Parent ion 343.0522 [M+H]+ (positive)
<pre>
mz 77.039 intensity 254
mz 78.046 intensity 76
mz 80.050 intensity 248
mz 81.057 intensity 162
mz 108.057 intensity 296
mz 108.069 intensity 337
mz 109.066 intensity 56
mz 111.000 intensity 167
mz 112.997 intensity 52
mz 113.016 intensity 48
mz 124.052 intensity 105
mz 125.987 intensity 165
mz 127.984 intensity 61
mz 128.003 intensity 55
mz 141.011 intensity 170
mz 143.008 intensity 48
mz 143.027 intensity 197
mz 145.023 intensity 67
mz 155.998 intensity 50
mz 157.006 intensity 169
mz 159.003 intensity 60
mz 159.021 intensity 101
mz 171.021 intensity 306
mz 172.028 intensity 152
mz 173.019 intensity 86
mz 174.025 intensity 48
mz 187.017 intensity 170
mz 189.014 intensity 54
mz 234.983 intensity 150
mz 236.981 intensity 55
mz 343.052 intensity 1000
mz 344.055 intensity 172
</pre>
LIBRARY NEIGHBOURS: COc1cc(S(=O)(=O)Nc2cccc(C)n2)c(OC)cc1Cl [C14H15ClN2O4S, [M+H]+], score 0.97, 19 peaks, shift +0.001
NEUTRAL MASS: 342.0441
FORMULA: C14H15ClN2O4S
SMILES: COc1cc(S(=O)(=O)Nc2cc(C)ccn2)c(OC)cc1Cl
INSTRUMENT: Bruker timsTOF Pro 2
COLLISION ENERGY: 20/40/60 eV combined
CCS: 176.8
